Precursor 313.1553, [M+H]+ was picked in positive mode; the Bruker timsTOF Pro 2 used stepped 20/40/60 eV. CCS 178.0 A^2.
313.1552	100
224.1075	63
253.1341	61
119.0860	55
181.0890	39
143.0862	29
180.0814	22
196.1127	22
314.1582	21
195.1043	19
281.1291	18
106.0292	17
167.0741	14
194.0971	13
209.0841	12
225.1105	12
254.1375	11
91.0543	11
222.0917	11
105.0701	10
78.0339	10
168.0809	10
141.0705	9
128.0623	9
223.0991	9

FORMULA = C18H20N2O3
GROUPS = ester; amide; methoxy; benzene ring; pyridine
SMILES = COC(=O)c1cc(C(=O)NCC(C)c2cccc(C)c2)ccn1
